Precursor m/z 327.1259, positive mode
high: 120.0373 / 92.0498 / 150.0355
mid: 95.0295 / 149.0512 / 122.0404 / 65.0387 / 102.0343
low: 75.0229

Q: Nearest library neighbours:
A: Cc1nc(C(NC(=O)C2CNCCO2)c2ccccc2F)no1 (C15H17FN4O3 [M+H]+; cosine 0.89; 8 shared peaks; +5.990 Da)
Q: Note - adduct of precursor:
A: [M+H]+
Q: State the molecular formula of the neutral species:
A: C17H15FN4O2
Q: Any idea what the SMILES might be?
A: Cc1cccc(C(=O)NC(c2noc(C)n2)c2ccccc2F)n1
Q: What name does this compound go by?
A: N-[(2-fluorophenyl)(5-methyl-1,2,4-oxadiazol-3-yl)methyl]-6-methylpyridine-2-carboxamide
Q: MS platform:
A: Bruker timsTOF Pro 2
Q: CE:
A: 60 eV
Q: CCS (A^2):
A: 180.0
